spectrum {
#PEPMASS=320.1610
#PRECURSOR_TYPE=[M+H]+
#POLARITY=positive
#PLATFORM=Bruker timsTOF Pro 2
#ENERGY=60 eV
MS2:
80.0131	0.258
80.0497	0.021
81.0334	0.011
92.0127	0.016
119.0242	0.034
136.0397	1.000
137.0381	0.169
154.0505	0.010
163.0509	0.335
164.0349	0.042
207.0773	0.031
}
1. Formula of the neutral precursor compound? C16H21N3O4
2. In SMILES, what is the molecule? CC(C)CC1C(=O)NCCN1C(=O)c1ccc2c(n1)OCCO2
